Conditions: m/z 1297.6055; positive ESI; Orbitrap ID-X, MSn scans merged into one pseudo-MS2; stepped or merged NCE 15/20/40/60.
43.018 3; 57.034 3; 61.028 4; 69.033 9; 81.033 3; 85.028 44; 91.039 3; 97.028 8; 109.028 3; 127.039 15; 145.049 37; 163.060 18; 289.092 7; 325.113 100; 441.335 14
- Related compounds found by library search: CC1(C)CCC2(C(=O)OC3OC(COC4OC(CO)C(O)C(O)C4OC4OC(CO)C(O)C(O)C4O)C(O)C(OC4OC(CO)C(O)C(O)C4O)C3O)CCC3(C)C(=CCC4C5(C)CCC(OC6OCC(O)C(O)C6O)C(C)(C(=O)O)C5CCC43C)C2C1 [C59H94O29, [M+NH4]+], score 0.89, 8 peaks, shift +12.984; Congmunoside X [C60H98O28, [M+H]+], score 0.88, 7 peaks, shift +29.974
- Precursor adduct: [M+H]+
- What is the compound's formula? C60H96O30
- Parent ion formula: C60H97O30+
- Formula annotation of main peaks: 325.113 C12H21O10+; 289.092 C12H17O8+; 163.060 C6H11O5+; 145.049 C6H9O4+; 127.039 C6H7O3+; 97.028 C5H5O2+; 85.028 C4H5O2+; 69.033 C4H5O+
- Unsaturation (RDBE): 13
- What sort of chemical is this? Lipids and lipid-like molecules > Prenol lipids > Terpene glycosides
- How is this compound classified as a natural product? Terpenoids / Triterpenoids
- Report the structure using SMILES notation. CC1(C)CCC2(C(=O)OC3OC(COC4OC(CO)C(O)C(O)C4OC4OC(CO)C(O)C(O)C4O)C(O)C(OC4OC(CO)C(O)C(O)C4O)C3O)CCC3(C)C(=CCC4C5(C)CCC(O)C(C)(C(=O)OC6OC(CO)C(O)C(O)C6O)C5CCC43C)C2C1
- Taxonomic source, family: Caryophyllaceae
